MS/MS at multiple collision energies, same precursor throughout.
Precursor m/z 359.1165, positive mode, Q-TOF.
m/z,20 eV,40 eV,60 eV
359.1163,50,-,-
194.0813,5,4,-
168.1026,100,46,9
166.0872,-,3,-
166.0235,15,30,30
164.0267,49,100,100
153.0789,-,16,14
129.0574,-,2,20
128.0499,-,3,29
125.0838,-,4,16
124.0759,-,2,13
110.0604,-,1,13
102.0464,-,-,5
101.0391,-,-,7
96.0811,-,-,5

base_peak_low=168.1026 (C9H14NO2+); base_peak_high=164.0267 (C9H7ClN+)
Precursor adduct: [M+H]+. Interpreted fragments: 168.1026 C9H14NO2+; 164.0267 C9H7ClN+; 129.0574 C9H7N+; 128.0499 C9H6N+; 125.0838 C7H11NO+; 124.0759 C7H10NO+. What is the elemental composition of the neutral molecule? C19H19ClN2O3. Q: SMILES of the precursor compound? COc1cc(OC)cc(N(C)C(=O)Cc2c[nH]c3ccc(Cl)cc23)c1.
